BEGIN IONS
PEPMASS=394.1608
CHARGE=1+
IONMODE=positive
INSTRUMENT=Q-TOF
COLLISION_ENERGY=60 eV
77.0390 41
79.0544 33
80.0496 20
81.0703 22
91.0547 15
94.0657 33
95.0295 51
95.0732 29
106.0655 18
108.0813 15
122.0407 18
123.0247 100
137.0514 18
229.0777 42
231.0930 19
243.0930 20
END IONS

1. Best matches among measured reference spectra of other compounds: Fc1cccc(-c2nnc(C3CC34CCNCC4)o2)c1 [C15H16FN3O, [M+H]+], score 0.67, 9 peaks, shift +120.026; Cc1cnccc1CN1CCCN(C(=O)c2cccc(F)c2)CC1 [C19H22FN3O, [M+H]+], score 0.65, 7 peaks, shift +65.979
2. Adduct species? [M+H]+
3. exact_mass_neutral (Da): 393.1522
4. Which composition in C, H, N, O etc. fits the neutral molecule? C19H24FN3O3S
5. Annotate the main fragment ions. 243.0930 C14H12FN2O+, 229.0777 C13H10FN2O+, 95.0732 C6H9N+, 95.0295 C6H4F+, 94.0657 C6H8N+, 81.0703 C6H9+, 79.0544 C6H7+, 77.0390 C6H5+
6. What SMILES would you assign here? CCCCS(=O)(=O)N1CCC2(CC1)CC2c1nnc(-c2cccc(F)c2)o1
7. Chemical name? 6-(butane-1-sulfonyl)-1-[5-(3-fluorophenyl)-1,3,4-oxadiazol-2-yl]-6-azaspiro[2.5]octane
